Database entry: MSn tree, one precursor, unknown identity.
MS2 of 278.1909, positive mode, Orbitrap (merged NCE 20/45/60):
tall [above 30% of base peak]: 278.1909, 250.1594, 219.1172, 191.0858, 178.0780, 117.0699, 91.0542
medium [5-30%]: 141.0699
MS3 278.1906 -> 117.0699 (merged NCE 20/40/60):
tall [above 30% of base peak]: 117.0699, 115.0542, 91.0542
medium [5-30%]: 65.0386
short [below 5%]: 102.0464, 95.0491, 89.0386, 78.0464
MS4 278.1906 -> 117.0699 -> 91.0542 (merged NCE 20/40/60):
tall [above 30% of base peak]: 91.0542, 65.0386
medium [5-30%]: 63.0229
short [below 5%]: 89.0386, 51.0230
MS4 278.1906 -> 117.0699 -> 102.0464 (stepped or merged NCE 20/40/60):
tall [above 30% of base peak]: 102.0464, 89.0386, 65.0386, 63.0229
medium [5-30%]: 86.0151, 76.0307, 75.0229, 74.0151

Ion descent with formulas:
C20H24N+ -(C11H15N)-> C9H9+ -(C2H2)-> C7H7+
C20H24N+ -(C11H15N)-> C9H9+ -(CH3)-> C8H6+
Adduct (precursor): [M+H]+. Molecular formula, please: C20H23N. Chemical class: Benzenoids / Anthracenes. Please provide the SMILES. CNCCCC12CCC(c3ccccc31)c1ccccc12. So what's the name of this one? maprotiline.
